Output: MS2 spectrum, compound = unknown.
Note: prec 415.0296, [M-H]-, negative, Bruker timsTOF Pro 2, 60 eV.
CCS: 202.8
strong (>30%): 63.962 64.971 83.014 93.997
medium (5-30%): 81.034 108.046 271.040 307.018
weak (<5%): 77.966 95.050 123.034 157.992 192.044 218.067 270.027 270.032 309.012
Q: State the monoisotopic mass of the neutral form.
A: 416.0364
Q: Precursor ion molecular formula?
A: C17H17Cl2N2O4S-
Q: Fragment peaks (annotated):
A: 108.046 C6H6NO-; 93.997 CH4NO2S-; 81.034 C5H5O-; 77.966 NO2S-; 64.971 HO2S-; 63.962 O2S-
Q: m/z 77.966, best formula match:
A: NO2S-
Q: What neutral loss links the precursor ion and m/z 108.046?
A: C11H11Cl2NO3S
Q: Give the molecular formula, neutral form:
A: C17H18Cl2N2O4S
Q: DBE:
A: 9
Q: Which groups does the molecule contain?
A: amide, sulfonamide, benzene ring, furan, aryl chloride
Q: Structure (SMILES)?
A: CNS(=O)(=O)c1cc(C(=O)N2CCc3c(Cl)cc(Cl)cc3C2C)c(C)o1
Q: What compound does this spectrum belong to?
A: 4-(5,7-dichloro-1-methyl-1,2,3,4-tetrahydroisoquinoline-2-carbonyl)-N,5-dimethylfuran-2-sulfonamide
